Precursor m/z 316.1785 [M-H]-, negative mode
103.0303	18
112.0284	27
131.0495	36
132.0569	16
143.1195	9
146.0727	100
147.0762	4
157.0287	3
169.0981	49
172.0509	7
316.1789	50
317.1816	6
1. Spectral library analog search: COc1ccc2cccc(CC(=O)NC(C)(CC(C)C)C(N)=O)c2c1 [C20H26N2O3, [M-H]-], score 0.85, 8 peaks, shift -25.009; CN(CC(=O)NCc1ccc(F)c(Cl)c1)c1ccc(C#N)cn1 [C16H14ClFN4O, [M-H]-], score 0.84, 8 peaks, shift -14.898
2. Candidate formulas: C16H23N5O2 (+1.9 ppm), C14H28N3O3P (-3.3 ppm), C13H27N5O2S (-8.7 ppm); 15 CHNOPSFCl formulas within 10 ppm
3. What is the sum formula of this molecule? C16H23N5O2
4. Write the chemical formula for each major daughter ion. 169.0981 C8H13N2O2-; 146.0727 C8H8N3-; 103.0303 C6H3N2-
5. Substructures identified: amide; nitrile; pyridine
6. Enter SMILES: CNC(=O)C(CC(C)C)NC(=O)CN(C)c1ccc(C#N)cn1
7. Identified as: 2-{2-[(5-cyanopyridin-2-yl)(methyl)amino]acetamido}-N,4-dimethylpentanamide
8. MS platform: Bruker timsTOF Pro 2
9. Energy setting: 20/40/60 eV combined
10. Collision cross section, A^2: 178.8
